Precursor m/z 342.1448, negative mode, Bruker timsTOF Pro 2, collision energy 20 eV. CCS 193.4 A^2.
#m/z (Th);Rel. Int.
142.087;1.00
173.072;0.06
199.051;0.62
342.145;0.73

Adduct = [M-H]-
Formula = C18H21N3O4
Smiles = CC1CC(C(=O)O)CN(C(=O)Cc2nn(C)c(=O)c3ccccc23)C1
